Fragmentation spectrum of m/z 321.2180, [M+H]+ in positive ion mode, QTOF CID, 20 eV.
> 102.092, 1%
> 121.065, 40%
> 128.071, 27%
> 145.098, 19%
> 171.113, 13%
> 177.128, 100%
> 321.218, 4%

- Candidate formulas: C18H28N2O3 (+2.3 ppm), C17H33ClO3 (-3.4 ppm), C13H29ClN6O (+5.0 ppm); 15 CHNOPSFCl formulas within 10 ppm
- Formula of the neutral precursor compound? C18H28N2O3
- Any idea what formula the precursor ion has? C18H29N2O3+
- Formula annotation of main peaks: 177.128 C12H17O+; 171.113 C8H15N2O2+; 145.098 C6H13N2O2+; 128.071 C6H10NO2+; 121.065 C8H9O+
- Structure, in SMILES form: CC(C)COc1ccc(C(C)NC(=O)N2CCC(CO)C2)cc1
